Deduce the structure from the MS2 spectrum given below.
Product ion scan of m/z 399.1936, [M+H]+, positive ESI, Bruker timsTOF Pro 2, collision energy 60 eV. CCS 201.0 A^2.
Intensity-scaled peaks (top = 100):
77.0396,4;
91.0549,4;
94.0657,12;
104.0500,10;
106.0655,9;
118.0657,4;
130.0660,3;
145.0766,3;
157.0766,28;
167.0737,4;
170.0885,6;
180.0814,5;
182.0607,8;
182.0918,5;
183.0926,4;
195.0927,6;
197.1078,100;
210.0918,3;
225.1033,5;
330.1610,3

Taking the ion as [M+H]+, the neutral mass is 399.1936 - 1.0073 = 398.1863 Da.
My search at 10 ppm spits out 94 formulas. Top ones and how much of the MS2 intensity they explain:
C20H23FN6O2 -0.8 ppm, 96%
C23H22N6O +2.0 ppm, 96%
C21H27N4O2P -2.1 ppm, 94%
Fragment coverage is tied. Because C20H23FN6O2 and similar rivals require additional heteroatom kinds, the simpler C23H22N6O is chosen (+2.0 ppm; RDBE 16).
Assign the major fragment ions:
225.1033 C14H13N2O+, loss of C9H10N4
197.1078 C13H13N2+, loss of C10H10N4O
195.0927 C13H11N2+, loss of C10H12N4O
182.0607 C12H8NO+, loss of C11H15N5
180.0814 C13H10N+, loss of C10H13N5O
157.0766 C10H9N2+, loss of C13H14N4O
106.0655 C7H8N+, loss of C16H15N5O
104.0500 C7H6N+, loss of C16H17N5O
94.0657 C6H8N+, loss of C17H15N5O
Interpreted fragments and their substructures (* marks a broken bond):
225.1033 *C(=O)C1CCn2c(cnc2-c2ccccc2)C1
197.1078 *C1CCn2c(cnc2-c2ccccc2)C1
195.0927 *C1CCn2c(cnc2-c2ccccc2)C1
106.0655 *Cc1ccccc1N*
This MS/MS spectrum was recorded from O=C(Nc1ccccc1Cn1cncn1)C1CCn2c(cnc2-c2ccccc2)C1, which has the formula C23H22N6O.
